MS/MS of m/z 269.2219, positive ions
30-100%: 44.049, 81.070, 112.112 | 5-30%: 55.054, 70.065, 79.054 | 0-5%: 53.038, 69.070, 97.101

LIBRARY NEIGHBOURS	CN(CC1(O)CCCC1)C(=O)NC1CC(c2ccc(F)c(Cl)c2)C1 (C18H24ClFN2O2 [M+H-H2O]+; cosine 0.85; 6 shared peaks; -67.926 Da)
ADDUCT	[M+H]+
CANDIDATE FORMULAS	C15H28N2O2 (-1.7 ppm), C8H25FN8O (+4.1 ppm)
FORMULA	C15H28N2O2
FRAGMENTS	112.112 C7H14N+, 81.070 C6H9+, 79.054 C6H7+, 70.065 C4H8N+, 55.054 C4H7+, 44.049 C2H6N+
SMILES	CN(CC1(O)CCCC1)C(=O)NC1CCCCCC1
INSTRUMENT	Orbitrap ID-X
COLLISION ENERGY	NCE 60
